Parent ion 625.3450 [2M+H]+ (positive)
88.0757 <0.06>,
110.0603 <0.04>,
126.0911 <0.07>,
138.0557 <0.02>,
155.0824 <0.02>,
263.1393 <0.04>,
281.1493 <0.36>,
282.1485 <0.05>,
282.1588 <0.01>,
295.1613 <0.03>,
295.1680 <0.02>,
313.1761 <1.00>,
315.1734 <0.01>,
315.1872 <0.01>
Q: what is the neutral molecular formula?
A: C15H24N2O5
Q: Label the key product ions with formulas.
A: 313.1761 C15H25N2O5+; 281.1493 C14H21N2O4+; 263.1393 C14H19N2O3+; 126.0911 C7H12NO+; 88.0757 C4H10NO+
Q: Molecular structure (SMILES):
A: COCCN1CC(C(=O)NC2CCC(C(=O)O)CC2)CC1=O
Q: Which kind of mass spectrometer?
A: Bruker timsTOF Pro 2
Q: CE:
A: 20/40/60 eV combined
Q: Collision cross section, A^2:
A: 243.2
